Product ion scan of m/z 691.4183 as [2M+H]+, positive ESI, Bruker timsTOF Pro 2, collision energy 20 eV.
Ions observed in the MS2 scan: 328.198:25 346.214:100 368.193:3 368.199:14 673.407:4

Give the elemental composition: C19H27N3O3
rdbe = 8
